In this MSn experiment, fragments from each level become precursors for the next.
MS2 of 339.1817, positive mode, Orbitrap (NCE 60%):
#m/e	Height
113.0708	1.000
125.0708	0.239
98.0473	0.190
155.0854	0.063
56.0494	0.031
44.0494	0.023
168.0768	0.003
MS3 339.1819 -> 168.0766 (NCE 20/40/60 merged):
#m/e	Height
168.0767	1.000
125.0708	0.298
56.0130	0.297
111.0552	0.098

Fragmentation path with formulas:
C19H23N4O2+ -(C12H13N)-> C7H10N3O2+
Question: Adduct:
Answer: [M+H]+
Question: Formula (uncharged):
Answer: C19H22N4O2
Question: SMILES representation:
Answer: COc1nn(C)cc1CNC(=O)NC(C)c1cccc2ccccc12
